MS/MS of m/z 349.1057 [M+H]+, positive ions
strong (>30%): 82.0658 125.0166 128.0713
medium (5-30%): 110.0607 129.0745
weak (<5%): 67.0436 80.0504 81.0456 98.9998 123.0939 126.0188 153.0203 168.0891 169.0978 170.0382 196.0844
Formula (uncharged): C16H17ClN4O3
Assigned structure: O=C(Cc1ccc(Cl)cc1)NC1CC(C(=O)O)CC1n1ccnn1
Structure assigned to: (3R,4S)-3-[2-(4-chlorophenyl)acetamido]-4-(1H-1,2,3-triazol-1-yl)cyclopentane-1-carboxylic acid
Which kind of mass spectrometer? Bruker timsTOF Pro 2
Collision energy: 40 eV
Collision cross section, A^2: 171.8
